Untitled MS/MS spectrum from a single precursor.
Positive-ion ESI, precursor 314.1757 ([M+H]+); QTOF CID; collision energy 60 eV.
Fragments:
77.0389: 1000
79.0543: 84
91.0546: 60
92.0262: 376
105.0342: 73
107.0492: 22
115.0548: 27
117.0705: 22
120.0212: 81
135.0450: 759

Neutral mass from [M+H]+: 314.1757 - 1.0073 = 313.1684 Da.
Formula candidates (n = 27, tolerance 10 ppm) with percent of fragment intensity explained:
C12H23N7OS -0.2 ppm, 100%
C19H23NO3 +2.0 ppm, 100%
C13H24N5O2P +5.3 ppm, 100%
Parsimony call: C19H23NO3 (+2.0 ppm, RDBE 9) beats C12H23N7OS, which covers the fragments equally but needs more heteroatom kinds.
Working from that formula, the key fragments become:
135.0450 C8H7O2+, loss of C11H17NO; methylenedioxybenzyl or methoxybenzoyl
120.0212 C7H4O2+, loss of C12H20NO
105.0342 C7H5O+, loss of C12H19NO2; benzoyl
92.0262 C6H4O+, loss of C13H20NO2
91.0546 C7H7+, loss of C12H17NO3; benzyl/tropylium
79.0543 C6H7+, loss of C13H17NO3
77.0389 C6H5+, loss of C13H19NO3; phenyl
Here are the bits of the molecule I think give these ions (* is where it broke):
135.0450 *C(=O)c1ccccc1OC
120.0212 *Oc1ccccc1C(*)=O
105.0342 *c1ccccc1OC
92.0262 *Oc1ccccc1*
Answer: N-(2-benzyl-3-hydroxy-2-methylpropyl)-2-methoxybenzamide; C19H23NO3; COc1ccccc1C(=O)NCC(C)(CO)Cc1ccccc1
